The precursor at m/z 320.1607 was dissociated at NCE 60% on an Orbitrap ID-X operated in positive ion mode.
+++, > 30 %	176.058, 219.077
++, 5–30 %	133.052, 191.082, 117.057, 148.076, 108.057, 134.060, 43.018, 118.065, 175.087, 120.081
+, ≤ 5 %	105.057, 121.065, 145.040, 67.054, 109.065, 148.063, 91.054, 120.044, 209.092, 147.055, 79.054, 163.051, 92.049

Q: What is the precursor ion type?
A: [M+H]+
Q: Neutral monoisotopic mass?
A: 319.1532
Q: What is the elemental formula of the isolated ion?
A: C16H22N3O4+
Q: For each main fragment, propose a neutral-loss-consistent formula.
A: 219.077 C11H11N2O3+; 191.082 C10H11N2O2+; 176.058 C9H8N2O2+; 133.052 C8H7NO+; 117.057 C8H7N+
Q: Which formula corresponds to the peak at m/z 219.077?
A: C11H11N2O3+
Q: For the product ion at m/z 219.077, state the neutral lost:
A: C5H11NO
Q: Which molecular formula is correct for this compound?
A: C16H21N3O4
Q: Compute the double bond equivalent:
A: 8
Q: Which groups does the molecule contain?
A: amide, methoxy, urea, benzene ring
Q: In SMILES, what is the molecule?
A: COc1ccc(C(=O)NC2(C)CCOC2)cc1N1CCNC1=O
